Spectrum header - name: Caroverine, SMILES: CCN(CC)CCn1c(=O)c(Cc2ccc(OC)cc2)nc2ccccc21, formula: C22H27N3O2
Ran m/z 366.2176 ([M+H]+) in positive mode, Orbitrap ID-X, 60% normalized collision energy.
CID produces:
(72.081; 0.10) (100.112; 0.25) (118.065; 0.09) (121.065; 1.00) (157.076; 0.22) (172.063; 0.08) (194.084; 0.06) (222.079; 0.11) (249.102; 0.10) (250.110; 0.07) (278.105; 0.19) (293.128; 0.36)
